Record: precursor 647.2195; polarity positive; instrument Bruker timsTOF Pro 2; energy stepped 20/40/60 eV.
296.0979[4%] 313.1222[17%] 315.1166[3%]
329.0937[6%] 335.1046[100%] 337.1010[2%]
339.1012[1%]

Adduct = [2M+Na]+
Neutral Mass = 312.1144
Formula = C14H20N2O4S
